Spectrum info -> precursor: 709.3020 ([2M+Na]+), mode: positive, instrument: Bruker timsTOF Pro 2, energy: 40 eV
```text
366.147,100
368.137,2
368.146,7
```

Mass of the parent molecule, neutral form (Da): 343.1566
Proposed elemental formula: C15H25N3O4S
Formula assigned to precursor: C30H50N6NaO8S2+
Ring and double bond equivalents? 5
